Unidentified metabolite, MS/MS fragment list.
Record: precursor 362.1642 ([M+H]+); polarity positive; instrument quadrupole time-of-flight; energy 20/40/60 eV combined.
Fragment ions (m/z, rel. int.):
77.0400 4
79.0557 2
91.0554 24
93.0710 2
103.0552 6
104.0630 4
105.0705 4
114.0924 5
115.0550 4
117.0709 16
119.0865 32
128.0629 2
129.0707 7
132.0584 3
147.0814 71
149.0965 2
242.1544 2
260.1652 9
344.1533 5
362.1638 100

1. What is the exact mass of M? 361.1557
2. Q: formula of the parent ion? C19H25ClN3O2+
3. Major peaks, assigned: 260.1652 C16H22NO2+, 147.0814 C10H11O+, 119.0865 C9H11+, 117.0709 C9H9+, 91.0554 C7H7+
4. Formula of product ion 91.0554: C7H7+
5. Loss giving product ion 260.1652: C3H3ClN2
6. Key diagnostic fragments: 91.0554 = benzyl/tropylium, 77.0400 = phenyl
7. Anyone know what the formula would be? C19H24ClN3O2
8. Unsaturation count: 9
9. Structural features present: alcohol, secondary amine, benzene ring, pyrazole, aryl chloride
10. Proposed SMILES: OC1CC(Cn2cc(Cl)cn2)CC1NCc1cccc2c1COCC2
